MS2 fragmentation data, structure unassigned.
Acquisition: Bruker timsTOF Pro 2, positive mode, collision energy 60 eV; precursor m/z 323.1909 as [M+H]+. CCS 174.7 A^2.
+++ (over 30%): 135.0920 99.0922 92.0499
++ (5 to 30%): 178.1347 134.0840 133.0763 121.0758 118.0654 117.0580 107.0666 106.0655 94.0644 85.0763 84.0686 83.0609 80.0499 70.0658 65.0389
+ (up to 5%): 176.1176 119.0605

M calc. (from [M+H]+): 323.1909 - 1.0073 = 322.1836 Da
Elemental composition C16H26N4OS (+2.8 ppm, RDBE 6), picked from 24 formulas within 10 ppm.
How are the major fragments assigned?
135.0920 C8H11N2+, loss of C8H16N2OS
106.0655 C7H8N+, loss of C9H19N3OS
99.0922 C5H11N2+, loss of C11H16N2OS
94.0644 C6H8N+, loss of C10H19N3OS
92.0499 C6H6N+, loss of C10H21N3OS
84.0686 C4H8N2+, loss of C12H19N2OS
70.0658 C4H8N+, loss of C12H19N3OS
Fragment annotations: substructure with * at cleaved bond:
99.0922 *CN1CCN(*)CC1
94.0644 *Cc1ccccn1
92.0499 *Cc1ccccn1
84.0686 *N1CCN(*)CC1
The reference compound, N1(Cc2ccccn2)CCN(C(=O)NC(CC)CSC)CC1, has the formula C16H26N4OS.
